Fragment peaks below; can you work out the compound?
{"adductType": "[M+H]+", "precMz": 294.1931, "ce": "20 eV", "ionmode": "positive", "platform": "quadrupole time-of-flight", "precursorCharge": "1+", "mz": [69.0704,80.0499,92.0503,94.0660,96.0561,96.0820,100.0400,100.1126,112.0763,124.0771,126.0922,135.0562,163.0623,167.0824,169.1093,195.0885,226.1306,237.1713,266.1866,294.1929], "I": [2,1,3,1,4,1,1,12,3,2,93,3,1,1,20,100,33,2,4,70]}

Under [M+H]+, neutral M equals 294.1931 - 1.0073 = 293.1858 Da.
Within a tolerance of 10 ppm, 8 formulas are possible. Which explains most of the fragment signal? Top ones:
C14H23N5O2 +2.2 ppm, 100%
C12H28N3O3P -3.4 ppm, 95%
C9H24ClN9 +5.1 ppm, 56%
Record: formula C14H23N5O2; mass accuracy +2.2 ppm; RDBE 6; chosen by fragment support.
Explained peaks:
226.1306 C9H16N5O2+, loss of C5H8
195.0885 C8H11N4O2+, loss of C6H13N
169.1093 C7H13N4O+, loss of C7H11NO
126.0922 C7H12NO+, loss of C7H12N4O
100.1126 C6H14N+, loss of C8H10N4O2
Interpreted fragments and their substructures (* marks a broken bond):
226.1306 *N(C)C(=O)N1CC(OC)C(c2c[nH]nn2)C1
195.0885 *C(=O)N1CC(OC)C(c2c[nH]nn2)C1
169.1093 *N1CC(OC)C(c2c[nH]nn2)C1
126.0922 *C(=O)N(C)C1CCCC1
The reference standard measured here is rac-(3R,4R)-N-cyclopentyl-3-methoxy-N-methyl-4-(1H-1,2,3-triazol-4-yl)pyrrolidine-1-carboxamide, C14H23N5O2, C(=O)(N1CC(OC)C(c2c[nH]nn2)C1)N(C)C1CCCC1.
